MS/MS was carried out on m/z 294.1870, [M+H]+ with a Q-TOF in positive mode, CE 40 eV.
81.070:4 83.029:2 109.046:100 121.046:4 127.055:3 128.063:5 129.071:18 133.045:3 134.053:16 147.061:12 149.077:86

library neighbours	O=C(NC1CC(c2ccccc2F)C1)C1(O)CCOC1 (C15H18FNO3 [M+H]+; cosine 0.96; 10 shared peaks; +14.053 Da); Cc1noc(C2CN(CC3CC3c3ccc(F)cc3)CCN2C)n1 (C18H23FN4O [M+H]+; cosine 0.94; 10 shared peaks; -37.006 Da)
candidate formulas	C17H24FNO2 (+2.1 ppm), C9H23N7O4 (-4.9 ppm), C12H25ClFN5 (+5.0 ppm), C14H28FNO2S (-9.4 ppm); 10 CHNOPSFCl formulas within 10 ppm
formula	C17H24FNO2
fragments	149.077 C10H10F+; 147.061 C10H8F+; 134.053 C9H7F+; 121.046 C8H6F+; 109.046 C7H6F+; 81.070 C6H9+
smiles	OCCC1(CNC2CC(c3ccc(F)cc3)C2)CCOC1
